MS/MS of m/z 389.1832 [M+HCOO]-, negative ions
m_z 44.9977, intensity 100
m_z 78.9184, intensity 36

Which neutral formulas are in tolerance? C17H32Cl2F2 (+0.2 ppm), C18H24N4O3 (+0.5 ppm), C11H30ClN6O2P (-1.9 ppm), C13H27F3N4OS (-2.2 ppm), C17H28O7 (+4.3 ppm); 24 CHNOPSFCl formulas within 5 ppm
Based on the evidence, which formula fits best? C18H24N4O3
Translate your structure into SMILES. Cc1nc(-c2noc(C3CCC(NC(=O)C4CCCC4)CC3)n2)co1
Instrument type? Orbitrap ID-X
Which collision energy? stepped or merged NCE 20/30/60
